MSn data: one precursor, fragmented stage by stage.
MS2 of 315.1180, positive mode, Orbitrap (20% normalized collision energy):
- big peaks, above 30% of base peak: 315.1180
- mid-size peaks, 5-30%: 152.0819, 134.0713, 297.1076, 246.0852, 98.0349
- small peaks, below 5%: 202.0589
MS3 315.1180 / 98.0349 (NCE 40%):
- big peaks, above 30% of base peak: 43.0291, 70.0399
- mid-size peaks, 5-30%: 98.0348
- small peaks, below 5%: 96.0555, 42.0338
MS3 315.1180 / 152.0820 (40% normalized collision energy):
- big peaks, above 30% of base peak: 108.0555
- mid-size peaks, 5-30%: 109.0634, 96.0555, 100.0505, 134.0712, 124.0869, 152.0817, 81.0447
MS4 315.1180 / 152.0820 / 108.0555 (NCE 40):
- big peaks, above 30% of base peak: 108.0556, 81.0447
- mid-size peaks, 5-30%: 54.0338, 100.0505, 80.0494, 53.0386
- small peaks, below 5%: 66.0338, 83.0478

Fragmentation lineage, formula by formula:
C12H14F3N6O+, minus C9H10F3N3 gives C3H4N3O+
C12H14F3N6O+, minus C5H4F3N3 gives C7H10N3O+, minus C2H4O gives C5H6N3+
adduct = [M+H]+
formula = C12H13F3N6O
smiles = FC(F)(F)c1ccnc(NCC2CCC(c3ncn[nH]3)O2)n1
